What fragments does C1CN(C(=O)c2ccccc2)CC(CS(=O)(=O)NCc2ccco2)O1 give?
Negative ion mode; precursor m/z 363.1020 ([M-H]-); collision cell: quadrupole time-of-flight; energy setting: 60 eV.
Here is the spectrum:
strong (>30%): 121.029 132.047 [C8H6NO-] 164.071 [C9H10NO2-]
medium (5-30%): 63.961 [O2S-] 79.957 [O3S-] 141.994 162.059 [C6H12NO2S-] 174.055 [C10H8NO2-]
Collision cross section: 192.5
